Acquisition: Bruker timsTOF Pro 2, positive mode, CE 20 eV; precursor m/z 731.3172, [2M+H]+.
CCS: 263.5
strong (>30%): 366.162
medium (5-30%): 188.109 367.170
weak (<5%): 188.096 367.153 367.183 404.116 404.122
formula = C21H20FN3O2
smiles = CC(NC(=O)c1cc2cc(F)ccc2[nH]1)c1cccc(N2CCCC2=O)c1
